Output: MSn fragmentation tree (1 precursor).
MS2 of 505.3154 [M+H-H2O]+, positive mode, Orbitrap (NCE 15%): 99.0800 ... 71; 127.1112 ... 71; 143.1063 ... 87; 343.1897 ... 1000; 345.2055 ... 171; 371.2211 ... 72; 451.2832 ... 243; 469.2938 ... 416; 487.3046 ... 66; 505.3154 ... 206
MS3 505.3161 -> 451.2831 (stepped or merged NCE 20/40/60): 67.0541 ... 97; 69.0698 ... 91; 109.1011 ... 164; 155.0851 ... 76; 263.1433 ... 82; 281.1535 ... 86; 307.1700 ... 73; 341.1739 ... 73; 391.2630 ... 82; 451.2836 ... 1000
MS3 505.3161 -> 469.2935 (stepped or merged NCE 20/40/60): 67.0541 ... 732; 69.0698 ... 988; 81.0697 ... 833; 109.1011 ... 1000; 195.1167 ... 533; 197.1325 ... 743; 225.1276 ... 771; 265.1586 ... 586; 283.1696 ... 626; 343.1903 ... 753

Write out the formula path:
C29H45O7+ -(H6O3)-> C29H39O4+
C29H45O7+ -(H4O2)-> C29H41O5+
Formula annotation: C29H46O8. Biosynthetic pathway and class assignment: Terpenoids > Steroids. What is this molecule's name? 2-O-Acetyl-20-hydroxyecdysone. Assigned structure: CC(=O)OC1CC2(C)C(CC1O)C(=O)C=C1C2CCC2(C)C(C(C)(O)C(O)CCC(C)(C)O)CCC12O.
